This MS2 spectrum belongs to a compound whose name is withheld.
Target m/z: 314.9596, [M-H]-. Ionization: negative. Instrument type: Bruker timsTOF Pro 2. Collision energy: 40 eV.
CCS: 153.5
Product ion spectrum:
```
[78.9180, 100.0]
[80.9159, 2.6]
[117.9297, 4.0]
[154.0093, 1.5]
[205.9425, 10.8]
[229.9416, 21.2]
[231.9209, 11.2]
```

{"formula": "C11H7BrF2N2O2", "smiles": "Cc1cc(C(=O)Nc2cc(F)cc(F)c2Br)on1"}
